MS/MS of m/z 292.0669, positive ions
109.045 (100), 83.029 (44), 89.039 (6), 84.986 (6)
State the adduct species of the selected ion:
[M+H]+
Exact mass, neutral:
291.0590
Chemical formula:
C12H10FN5OS
Exercise: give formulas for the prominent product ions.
109.045 C7H6F+; 89.039 C7H5+
Annotation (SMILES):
S(Cc1cccc(F)c1)c1nnc2nc(O)c(C)nn12
What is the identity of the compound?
3-{[(3-fluorophenyl)methyl]sulfanyl}-6-methyl-[1,2,4]triazolo[4,3-b][1,2,4]triazin-7-ol
MS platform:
Bruker timsTOF Pro 2
CE:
60 eV
Collision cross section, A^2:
161.9
